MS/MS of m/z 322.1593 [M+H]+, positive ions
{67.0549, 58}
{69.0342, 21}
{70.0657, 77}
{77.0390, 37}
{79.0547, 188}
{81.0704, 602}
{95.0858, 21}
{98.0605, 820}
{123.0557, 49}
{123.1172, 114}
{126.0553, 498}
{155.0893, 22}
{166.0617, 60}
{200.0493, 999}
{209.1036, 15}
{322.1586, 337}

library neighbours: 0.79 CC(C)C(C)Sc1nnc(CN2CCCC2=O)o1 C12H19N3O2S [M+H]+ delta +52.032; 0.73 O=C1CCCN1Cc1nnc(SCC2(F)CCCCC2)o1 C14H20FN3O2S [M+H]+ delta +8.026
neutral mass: 321.1511
formula: C16H23N3O2S
groups: lactam; thioether
smiles: n1nc(SCC2(CC=C)CCCC2)oc1CN1CCCC1=O
instrument: Bruker timsTOF Pro 2
collision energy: 20/40/60 eV combined
ccs: 182.3
